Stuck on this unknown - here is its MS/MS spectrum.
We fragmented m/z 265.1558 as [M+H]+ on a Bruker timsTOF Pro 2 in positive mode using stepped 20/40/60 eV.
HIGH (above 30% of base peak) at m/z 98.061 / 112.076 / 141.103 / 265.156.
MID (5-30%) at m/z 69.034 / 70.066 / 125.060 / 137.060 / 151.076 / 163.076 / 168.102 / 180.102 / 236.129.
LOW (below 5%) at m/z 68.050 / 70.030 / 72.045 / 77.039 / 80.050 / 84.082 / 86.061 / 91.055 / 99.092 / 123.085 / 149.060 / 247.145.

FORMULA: C14H20N2O3
SMILES: COc1cccc(OCCNC(=O)C2CCNC2)c1
NAME: N-[2-(3-methoxyphenoxy)ethyl]pyrrolidine-3-carboxamide
